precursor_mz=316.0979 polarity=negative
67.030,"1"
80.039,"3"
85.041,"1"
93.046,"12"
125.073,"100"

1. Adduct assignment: [M-H]-
2. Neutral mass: 317.1045
3. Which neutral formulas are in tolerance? C11H25FNO2PS2 (+1.1 ppm), C12H19N3O5S (+2.0 ppm), C13H21ClN3O2P (-2.6 ppm), C18H14F3NO (+7.7 ppm); 54 CHNOPSFCl formulas within 10 ppm
4. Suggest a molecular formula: C12H19N3O5S
5. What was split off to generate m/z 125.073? C6H9NO4S
6. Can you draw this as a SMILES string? COCCn1cc(S(=O)(=O)N2CCCCC2C(=O)O)cn1
7. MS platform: Bruker timsTOF Pro 2
8. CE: 60 eV
9. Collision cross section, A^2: 167.4
